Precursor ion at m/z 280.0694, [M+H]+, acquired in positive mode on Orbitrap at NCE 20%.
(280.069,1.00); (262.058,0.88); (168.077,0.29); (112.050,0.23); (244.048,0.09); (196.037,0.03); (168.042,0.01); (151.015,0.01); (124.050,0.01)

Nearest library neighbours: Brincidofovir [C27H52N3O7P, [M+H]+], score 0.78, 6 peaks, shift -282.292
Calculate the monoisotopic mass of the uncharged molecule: 279.0620
Molecular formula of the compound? C8H14N3O6P
Peak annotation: 262.058 C8H13N3O5P+; 244.048 C8H11N3O4P+; 168.077 C7H10N3O2+; 112.050 C4H6N3O+
What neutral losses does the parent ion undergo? H2O (water) to 262.058; H4O2 (two waters) to 244.048
What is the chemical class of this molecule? Pyrimidines and pyrimidine derivatives
Can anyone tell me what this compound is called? Cidofovir
Which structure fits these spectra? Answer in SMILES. Nc1ccn(CC(CO)OCP(=O)(O)O)c(=O)n1
